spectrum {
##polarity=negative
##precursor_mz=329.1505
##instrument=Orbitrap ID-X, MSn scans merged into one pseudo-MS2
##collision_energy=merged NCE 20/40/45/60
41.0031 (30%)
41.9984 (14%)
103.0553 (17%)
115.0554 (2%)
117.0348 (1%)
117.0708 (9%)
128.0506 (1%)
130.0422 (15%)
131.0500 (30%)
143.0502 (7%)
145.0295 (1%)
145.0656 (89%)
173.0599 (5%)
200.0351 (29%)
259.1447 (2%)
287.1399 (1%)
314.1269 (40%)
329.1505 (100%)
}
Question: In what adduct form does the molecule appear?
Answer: [M-H]-
Question: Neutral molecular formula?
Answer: C18H22N2O4
Question: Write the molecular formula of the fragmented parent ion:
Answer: C18H21N2O4-
Question: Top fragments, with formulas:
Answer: 314.1269 C17H18N2O4-; 200.0351 C11H6NO3-; 145.0656 C10H9O-; 131.0500 C9H7O-; 130.0422 C9H6O-; 103.0553 C8H7-; 41.9984 CNO-; 41.0031 C2HO-
Question: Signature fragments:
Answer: 41.9984 = cyanate
Question: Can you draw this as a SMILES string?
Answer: CC(=O)C1=C(O)C(=O)N(CCN2CCOCC2)C1c1ccccc1
